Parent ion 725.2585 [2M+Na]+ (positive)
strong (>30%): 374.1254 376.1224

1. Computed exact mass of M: 351.1350
2. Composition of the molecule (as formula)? C17H22ClN3O3
3. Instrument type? Bruker timsTOF Pro 2
4. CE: 20/40/60 eV combined
5. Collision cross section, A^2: 252.9
